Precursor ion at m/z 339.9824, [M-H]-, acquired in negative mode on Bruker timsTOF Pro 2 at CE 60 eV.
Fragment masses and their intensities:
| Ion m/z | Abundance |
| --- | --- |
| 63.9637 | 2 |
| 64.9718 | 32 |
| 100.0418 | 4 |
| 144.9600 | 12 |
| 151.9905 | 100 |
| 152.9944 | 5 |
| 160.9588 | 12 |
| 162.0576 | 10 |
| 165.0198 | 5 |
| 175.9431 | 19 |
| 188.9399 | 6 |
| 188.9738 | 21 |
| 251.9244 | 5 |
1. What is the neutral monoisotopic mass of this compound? 340.9891
2. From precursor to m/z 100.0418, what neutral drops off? C7H6Cl2O3S
3. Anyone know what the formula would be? C11H13Cl2NO5S
4. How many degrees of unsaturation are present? 5
5. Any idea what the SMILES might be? COc1ccc(S(=O)(=O)N(C)C(C)C(=O)O)c(Cl)c1Cl
6. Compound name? 2-(N-methyl-2,3-dichloro-4-methoxybenzenesulfonamido)propanoic acid
